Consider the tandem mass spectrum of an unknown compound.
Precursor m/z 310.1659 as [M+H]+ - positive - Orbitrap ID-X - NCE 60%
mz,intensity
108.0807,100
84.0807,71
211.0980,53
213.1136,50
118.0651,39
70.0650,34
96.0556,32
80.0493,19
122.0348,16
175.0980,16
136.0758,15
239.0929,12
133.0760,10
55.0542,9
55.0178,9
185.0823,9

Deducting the [M+H]+ adduct from the precursor gives 310.1659 - 1.0073 = 309.1586 Da.
At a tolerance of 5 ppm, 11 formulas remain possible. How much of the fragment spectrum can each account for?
C17H27NS2 +0.4 ppm, 57%
C17H19N5O -1.1 ppm, 100%
C9H21ClFN9 -2.0 ppm, 56%
C16H23NO5 +3.2 ppm, 60%
C14H20FN5O2 -4.8 ppm, 75%
Fragment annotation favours C17H19N5O, with a -1.1 ppm error and RDBE of 11.
Main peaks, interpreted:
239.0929 C13H11N4O+, loss of pyrrolidine (C4H9N)
213.1136 C12H13N4+, loss of C5H7NO
211.0980 C12H11N4+, loss of C5H9NO
185.0823 C10H9N4+, loss of C7H11NO
84.0807 C5H10N+, loss of C12H10N4O
70.0650 C4H8N+, loss of C13H12N4O; pyrrolinium (proline/pyrrolidine immonium)
55.0542 C4H7+, loss of C13H13N5O
Here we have 2-(3-METHYLPHENYL)-5-[(PYRROLIDIN-1-YL)METHYL]-4H,7H-[1,2,4]TRIAZOLO[1,5-A]PYRIMIDIN-7-ONE, C17H19N5O, whose SMILES is C1CCN(Cc2cc(=O)n3[nH]c(-c4cccc(C)c4)nc3n2)C1.
